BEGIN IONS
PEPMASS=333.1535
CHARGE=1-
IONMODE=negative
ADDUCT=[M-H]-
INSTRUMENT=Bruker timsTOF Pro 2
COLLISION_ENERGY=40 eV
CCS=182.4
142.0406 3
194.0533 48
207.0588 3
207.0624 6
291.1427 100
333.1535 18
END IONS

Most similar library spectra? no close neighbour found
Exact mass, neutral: 334.1605
Candidate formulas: C17H20F2N4O (+0.8 ppm), C13H25F3O6 (+1.4 ppm), C14H21F3N4O2 (-2.6 ppm), C16H24F2O5 (+4.8 ppm); 41 CHNOPSFCl formulas within 10 ppm
What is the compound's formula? C17H20F2N4O
Mass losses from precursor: C2H2O (ketene) to 291.1427
What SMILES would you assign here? CC(=O)N1CCC(CNc2nc(C(F)F)nc3ccccc23)CC1
